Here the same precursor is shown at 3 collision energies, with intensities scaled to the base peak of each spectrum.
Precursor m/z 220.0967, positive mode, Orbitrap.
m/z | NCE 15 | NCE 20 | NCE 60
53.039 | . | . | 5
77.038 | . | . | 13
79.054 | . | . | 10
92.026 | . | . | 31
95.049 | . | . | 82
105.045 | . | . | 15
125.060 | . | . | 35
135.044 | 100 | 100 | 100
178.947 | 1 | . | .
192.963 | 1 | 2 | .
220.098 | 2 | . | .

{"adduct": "[M+H]+", "fragments": "135.044 C8H7O2+, 95.049 C6H7O+, 92.026 C6H4O+, 77.038 C6H5+", "formula": "C12H13NO3", "class": "Benzoic acids and derivatives", "smiles": "COc1ccc(C(=O)N2CCCC2=O)cc1", "name": "aniracetam"}
